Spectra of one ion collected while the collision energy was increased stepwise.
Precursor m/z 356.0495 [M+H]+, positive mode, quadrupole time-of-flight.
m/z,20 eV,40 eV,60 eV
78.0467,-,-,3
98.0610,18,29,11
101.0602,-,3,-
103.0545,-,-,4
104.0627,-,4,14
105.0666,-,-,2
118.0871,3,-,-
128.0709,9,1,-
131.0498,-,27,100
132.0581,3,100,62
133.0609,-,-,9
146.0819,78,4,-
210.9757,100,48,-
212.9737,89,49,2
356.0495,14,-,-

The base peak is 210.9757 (C9H8BrO+) when the collision energy is low and 131.0498 (C9H7O+) when it is high.
Fragments: 210.9757 C9H8BrO+; 146.0819 C6H12NO3+; 132.0581 C9H8O+; 131.0498 C9H7O+; 104.0627 C8H8+; 98.0610 C5H8NO+
Formula: C15H18BrNO4
Smiles: O=C(NC1CCOc2c(Br)cccc21)C1(O)CCOCC1
Name: N-(8-bromo-3,4-dihydro-2H-1-benzopyran-4-yl)-4-hydroxyoxane-4-carboxamide
